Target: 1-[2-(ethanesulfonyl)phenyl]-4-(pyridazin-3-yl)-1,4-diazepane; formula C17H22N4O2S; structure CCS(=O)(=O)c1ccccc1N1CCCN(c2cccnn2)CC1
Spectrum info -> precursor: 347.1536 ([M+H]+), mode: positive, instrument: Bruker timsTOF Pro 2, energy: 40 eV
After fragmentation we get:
<peaks>
108.056 <31%>
130.066 <20%>
134.072 <47%>
136.087 <95%>
162.103 <100%>
178.033 <25%>
198.059 <20%>
224.074 <22%>
</peaks>
CCS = 168.5
